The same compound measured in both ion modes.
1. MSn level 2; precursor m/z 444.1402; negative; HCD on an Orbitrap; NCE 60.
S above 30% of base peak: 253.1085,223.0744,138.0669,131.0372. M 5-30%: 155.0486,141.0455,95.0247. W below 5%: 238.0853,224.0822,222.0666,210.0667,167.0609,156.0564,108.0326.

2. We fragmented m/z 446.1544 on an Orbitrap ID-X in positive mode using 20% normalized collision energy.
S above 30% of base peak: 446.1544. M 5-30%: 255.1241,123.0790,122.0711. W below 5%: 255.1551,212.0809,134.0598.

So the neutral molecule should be 445.1475 from 444.1402 as [M-H]-; 445.1471 from 446.1544 as [M+H]+.
Q: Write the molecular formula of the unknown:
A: C20H18F3N7O2
Q: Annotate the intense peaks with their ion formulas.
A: from the [M-H]- precursor, 253.1085 C14H13N4O-; 222.0666 C13H8N3O-; 141.0455 C9H5N2-; 138.0669 C6H8N3O-; 95.0247 C4H3N2O-
Q: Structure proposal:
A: CNCc1cc(Oc2ccc3c(ccn3C(=O)Nc3cc(C(F)(F)F)n(C)n3)c2)ncn1
Q: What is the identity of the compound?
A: Acrizanib
